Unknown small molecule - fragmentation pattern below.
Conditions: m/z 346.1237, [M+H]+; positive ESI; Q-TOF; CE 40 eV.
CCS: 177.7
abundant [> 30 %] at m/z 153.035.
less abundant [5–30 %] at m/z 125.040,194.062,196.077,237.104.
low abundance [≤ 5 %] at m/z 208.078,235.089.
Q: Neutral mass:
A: 345.1159
Q: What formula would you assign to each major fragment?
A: 194.062 C10H9FNO2+; 153.035 C8H6FO2+; 125.040 C7H6FO+
Q: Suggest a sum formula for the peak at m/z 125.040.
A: C7H6FO+
Q: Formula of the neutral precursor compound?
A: C14H20FN3O4S
Q: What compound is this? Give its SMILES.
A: CN(C)S(=O)(=O)N1CCN(Cc2ccc(C(=O)O)cc2F)CC1
